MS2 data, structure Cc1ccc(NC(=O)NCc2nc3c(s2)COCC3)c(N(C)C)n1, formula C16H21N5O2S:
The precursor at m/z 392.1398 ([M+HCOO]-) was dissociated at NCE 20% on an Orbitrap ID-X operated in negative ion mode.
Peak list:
S (> 30 %) | 195.0238; 346.1346 [C16H20N5O2S-]; 165.0131 [C7H5N2OS-]; 44.9982; 150.1040 [C8H12N3-]
M (5–30 %) | 316.1242 [C15H18N5OS-]
W (≤ 5 %) | 303.1291 [C15H19N4OS-]; 273.1183
